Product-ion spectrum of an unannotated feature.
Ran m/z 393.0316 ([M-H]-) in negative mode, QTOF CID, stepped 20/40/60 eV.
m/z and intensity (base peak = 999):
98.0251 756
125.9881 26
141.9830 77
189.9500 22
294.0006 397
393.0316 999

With [M-H]- as the ion type, we get M = 393.0316 + 1.0073 = 394.0389.
Of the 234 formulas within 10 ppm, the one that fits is C17H15ClN2O5S (-0.4 ppm, RDBE 11).
Diagnostic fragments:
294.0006 C13H9ClNO3S-, loss of C4H5NO2
98.0251 C4H4NO2-, loss of C13H10ClNO3S
Explained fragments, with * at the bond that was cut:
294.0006 *Cc1ccc(NS(=O)(=O)c2cccc(Cl)c2O)cc1
98.0251 *N1C(=O)CCC1=O
It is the C17H15ClN2O5S compound drawn as Oc1c(Cl)cccc1S(=O)(=O)Nc1ccc(CN2C(=O)CCC2=O)cc1.
